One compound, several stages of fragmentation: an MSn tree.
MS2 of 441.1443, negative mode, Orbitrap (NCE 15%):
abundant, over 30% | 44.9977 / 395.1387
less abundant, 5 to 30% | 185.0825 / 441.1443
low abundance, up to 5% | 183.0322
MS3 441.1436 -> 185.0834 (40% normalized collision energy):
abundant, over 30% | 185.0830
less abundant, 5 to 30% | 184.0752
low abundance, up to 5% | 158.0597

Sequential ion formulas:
C21H22ClN6O3- -(C11H13ClN2O3)-> C10H9N4-
Adduct	[M+HCOO]-
Formula	C20H21ClN6O
Smiles	O=C(NCCn1nc(-c2cnccn2)cc1C1CC1)NCc1ccc(Cl)cc1
